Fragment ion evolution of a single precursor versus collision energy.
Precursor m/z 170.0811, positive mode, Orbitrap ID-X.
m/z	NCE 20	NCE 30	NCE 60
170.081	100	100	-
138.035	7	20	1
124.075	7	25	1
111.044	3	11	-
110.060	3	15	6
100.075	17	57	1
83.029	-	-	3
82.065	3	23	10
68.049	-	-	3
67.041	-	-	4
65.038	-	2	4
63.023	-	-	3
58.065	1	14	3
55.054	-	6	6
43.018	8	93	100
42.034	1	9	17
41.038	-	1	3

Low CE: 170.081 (C8H12NO3+) most intense. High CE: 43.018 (C2H3O+) most intense.
In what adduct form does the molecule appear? [M+H]+. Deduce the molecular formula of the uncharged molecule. C8H11NO3. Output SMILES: Cc1noc(C)c1C(C)C(=O)O. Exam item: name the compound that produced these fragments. 2-(dimethyl-1,2-oxazol-4-yl)propanoic acid.
